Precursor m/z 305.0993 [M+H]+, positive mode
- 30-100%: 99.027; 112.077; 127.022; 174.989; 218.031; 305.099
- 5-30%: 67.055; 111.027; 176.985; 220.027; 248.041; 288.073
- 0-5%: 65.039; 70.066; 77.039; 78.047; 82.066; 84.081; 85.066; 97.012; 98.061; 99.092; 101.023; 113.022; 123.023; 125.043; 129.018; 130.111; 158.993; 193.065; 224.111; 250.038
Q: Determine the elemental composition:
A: C12H20N2O3S2
Q: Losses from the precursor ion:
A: H3N (ammonia) to 288.073, C4H9NO (morpholine) to 218.031
Q: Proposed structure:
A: Cc1cc(S(=O)(=O)N2CCOC(C(C)N)C2)sc1C
Q: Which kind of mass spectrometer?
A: Bruker timsTOF Pro 2
Q: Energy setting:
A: stepped 20/40/60 eV
Q: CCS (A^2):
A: 167.8
